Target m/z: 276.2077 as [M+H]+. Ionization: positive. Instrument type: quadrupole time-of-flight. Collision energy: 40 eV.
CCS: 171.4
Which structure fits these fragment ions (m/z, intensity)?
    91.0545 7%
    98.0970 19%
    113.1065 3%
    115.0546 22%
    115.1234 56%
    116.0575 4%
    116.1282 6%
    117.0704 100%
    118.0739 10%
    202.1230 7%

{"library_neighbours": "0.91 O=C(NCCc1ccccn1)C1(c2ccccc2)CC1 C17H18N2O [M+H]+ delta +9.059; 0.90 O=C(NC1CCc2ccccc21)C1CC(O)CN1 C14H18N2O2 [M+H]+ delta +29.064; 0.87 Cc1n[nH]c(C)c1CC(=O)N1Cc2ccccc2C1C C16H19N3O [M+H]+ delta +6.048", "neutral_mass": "275.1998", "formula": "C16H25N3O", "fragments": "202.1230 C13H16NO+, 117.0704 C9H9+, 115.1234 C6H15N2+, 115.0546 C9H7+, 98.0970 C6H12N+, 91.0545 C7H7+", "diagnostic_ions": "91.0545 = benzyl/tropylium", "smiles": "CC1CN(C(=O)CCC(N)c2ccccc2)CC(C)N1"}
